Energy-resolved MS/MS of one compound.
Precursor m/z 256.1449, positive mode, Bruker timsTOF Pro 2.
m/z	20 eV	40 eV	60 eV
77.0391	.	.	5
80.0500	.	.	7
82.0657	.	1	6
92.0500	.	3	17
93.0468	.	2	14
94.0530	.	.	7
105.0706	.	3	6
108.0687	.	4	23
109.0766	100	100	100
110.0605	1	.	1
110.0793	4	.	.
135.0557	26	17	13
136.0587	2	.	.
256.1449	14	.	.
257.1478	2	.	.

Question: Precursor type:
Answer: [M+H]+
Question: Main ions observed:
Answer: 135.0557 C7H7N2O+; 109.0766 C6H9N2+; 108.0687 C6H8N2+; 93.0468 C5H5N2+; 92.0500 C6H6N+
Question: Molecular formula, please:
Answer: C15H17N3O
Question: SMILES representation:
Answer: Cc1ccccc1CNC(=O)Nc1ccncc1C
Question: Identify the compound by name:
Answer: 3-[(2-methylphenyl)methyl]-1-(3-methylpyridin-4-yl)urea
